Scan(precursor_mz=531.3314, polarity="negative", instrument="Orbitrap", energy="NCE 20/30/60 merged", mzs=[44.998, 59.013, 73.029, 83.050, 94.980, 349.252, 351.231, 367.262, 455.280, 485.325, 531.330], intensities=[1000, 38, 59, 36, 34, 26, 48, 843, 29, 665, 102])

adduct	[M+HCOO]-
formula	C30H46O5
fragments	485.325 C30H45O5-; 367.262 C25H35O2-; 73.029 C3H5O2-
class	Lipids and lipid-like molecules > Prenol lipids > Triterpenoids
groups	ketone; alcohol; steroid-type tetracycle
name	11-Anhydro-16-oxoalisol A
smiles	CC(CC(O)C(O)C(C)(C)O)C1=C2C=CC3C4(C)CCC(=O)C(C)(C)C4CCC3(C)C2(C)CC1=O
